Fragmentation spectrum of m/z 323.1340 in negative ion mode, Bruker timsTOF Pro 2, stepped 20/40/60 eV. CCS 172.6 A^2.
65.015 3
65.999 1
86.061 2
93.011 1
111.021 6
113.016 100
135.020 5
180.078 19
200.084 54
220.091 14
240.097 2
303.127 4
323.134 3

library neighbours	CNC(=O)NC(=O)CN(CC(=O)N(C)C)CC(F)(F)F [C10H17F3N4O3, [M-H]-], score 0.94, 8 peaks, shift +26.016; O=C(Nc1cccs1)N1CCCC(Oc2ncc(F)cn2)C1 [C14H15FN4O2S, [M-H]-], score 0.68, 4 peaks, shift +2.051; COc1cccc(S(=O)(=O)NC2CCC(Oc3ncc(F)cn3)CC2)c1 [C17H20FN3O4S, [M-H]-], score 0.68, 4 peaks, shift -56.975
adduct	[M-H]-
candidate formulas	C12H19F3N4O3 (+1.1 ppm), C17H22ClFN2O (+2.5 ppm), C10H18F6N4O (+8.6 ppm); 42 CHNOPSFCl formulas within 10 ppm
formula	C12H19F3N4O3
groups	amide, imide, tertiary amine, urea, trifluoromethyl
smiles	CN(C)C(=O)CN(CC(=O)NC(=O)NC1CC1)CC(F)(F)F
